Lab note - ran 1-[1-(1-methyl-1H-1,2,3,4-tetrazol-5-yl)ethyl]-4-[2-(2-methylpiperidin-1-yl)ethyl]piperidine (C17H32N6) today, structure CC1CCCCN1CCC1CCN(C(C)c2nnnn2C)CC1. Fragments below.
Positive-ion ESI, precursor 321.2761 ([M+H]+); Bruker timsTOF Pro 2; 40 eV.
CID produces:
140.1440 100, 138.1284 34,
110.0970 10, 237.2332 6,
112.1125 4
